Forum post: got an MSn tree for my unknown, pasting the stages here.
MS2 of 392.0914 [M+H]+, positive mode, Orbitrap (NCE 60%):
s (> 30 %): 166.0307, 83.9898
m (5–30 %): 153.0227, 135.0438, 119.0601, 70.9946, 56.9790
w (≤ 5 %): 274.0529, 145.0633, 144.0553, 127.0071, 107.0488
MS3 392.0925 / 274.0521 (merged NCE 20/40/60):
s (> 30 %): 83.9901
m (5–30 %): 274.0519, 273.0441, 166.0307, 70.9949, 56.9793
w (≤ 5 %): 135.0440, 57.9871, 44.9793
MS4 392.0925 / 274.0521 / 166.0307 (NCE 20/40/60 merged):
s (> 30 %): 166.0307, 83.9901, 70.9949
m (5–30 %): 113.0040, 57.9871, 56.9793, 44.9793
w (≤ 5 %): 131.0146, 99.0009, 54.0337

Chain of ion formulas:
C18H14N7O2S+, minus C6H4N3 gives C12H10N4O2S+, minus C6H4O2 gives C6H6N4S+
1. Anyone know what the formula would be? C18H13N7O2S
2. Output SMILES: c1ccc2c(c1)OCC(c1nn3c(Cn4nnc5ccccc54)nnc3s1)O2
